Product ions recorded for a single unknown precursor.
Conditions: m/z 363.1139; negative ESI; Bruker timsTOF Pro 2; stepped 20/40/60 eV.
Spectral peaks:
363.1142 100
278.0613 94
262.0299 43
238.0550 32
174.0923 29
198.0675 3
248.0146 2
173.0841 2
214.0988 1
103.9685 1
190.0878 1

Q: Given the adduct [M-H]-, what is the neutral mass? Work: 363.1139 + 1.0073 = 364.1212 Da.
109 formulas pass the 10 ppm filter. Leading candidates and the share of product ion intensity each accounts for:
C24H16N2O2 0.0 ppm, 99%
C16H20N4O4S +1.8 ppm, 100%
C17H16N8S -1.9 ppm, 99%
C14H25N2O5PS -2.8 ppm, 100%
Rather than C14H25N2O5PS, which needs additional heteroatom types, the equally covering C16H20N4O4S is selected (+1.8 ppm, RDBE 9).
Product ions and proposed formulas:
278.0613 C12H12N3O3S-, loss of C4H7NO
262.0299 C11H8N3O3S-, loss of C5H11NO
238.0550 C11H12NO3S-, loss of C5H7N3O
174.0923 C11H12NO-, loss of C5H7N3O3S
Candidate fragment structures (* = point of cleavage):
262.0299 *c1ccc(S(=O)(=O)Nc2nnc(C(C)C)o2)cc1*
238.0550 *S(=O)(=O)c1ccc2c(c1)C(C)(C)CC(=O)N2
174.0923 *c1ccc2c(c1)C(C)(C)CC(=O)N2
Identified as O=C1CC(C)(C)c2cc(S(=O)(=O)Nc3nnc(C(C)C)o3)ccc2N1 (molecular formula C16H20N4O4S).
